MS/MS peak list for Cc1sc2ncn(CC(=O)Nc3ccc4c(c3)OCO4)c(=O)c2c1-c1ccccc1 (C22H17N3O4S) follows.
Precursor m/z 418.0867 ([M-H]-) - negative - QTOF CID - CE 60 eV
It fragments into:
strong (>30%): 173.044 241.044 [C13H9N2OS-]
medium (5-30%): 171.027 172.035 240.036
weak (<5%): 134.025 [C7H4NO2-] 164.005 [C7H4N2OS-] 208.064
CCS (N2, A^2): 208.8
